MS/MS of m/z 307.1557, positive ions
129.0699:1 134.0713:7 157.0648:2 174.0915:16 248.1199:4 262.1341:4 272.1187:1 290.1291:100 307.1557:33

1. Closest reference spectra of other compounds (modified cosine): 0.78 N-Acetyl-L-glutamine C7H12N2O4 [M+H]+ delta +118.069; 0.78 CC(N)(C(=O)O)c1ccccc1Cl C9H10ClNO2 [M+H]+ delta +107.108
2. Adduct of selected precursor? [M+H]+
3. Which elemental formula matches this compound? C18H18N4O
4. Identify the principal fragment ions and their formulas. 290.1291 C18H16N3O+, 262.1341 C17H16N3+, 174.0915 C11H12NO+, 134.0713 C7H8N3+
5. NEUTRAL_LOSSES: H3N (ammonia) to 290.1291, CH3NO (formamide (or NH3 + CO)) to 262.1341
6. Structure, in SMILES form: Cc1cc(NC2CCC(=O)NC2c2ccccc2)ncc1C#N
7. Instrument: Orbitrap ID-X
8. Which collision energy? NCE 20
